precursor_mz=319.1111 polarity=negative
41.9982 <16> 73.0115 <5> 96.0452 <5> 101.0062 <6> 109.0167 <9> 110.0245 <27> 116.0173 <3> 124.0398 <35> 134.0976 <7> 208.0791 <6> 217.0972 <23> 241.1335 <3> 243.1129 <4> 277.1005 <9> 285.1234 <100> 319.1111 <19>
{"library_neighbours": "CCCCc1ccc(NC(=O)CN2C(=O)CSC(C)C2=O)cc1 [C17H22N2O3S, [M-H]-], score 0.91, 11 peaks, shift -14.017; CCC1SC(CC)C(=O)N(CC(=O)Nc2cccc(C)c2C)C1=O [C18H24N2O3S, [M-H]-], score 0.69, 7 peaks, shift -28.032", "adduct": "[M-H]-", "candidate_formulas": "C16H20N2O3S (-3.4 ppm), C16H17FN2O4 (+3.6 ppm), C16H17F5O (-4.9 ppm); 29 CHNOPSFCl formulas within 5 ppm", "formula": "C16H20N2O3S", "neutral_losses": "H2S (hydrogen sulfide) to 285.1234", "smiles": "Cc1cc(C)c(NC(=O)CN2C(=O)CSC(C)C2=O)c(C)c1", "instrument": "Orbitrap ID-X", "collision_energy": "stepped or merged NCE 20/30/60"}
